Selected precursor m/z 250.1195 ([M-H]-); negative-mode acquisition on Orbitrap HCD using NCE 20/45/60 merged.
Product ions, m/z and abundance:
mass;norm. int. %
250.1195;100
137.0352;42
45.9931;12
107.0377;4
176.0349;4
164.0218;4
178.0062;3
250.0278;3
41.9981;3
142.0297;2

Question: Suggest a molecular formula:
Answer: C12H17N3O3
Question: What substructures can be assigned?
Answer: amide; primary amine; nitro; benzene ring
Question: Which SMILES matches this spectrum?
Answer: CC(C)CC(N)C(=O)Nc1ccc([N+](=O)[O-])cc1
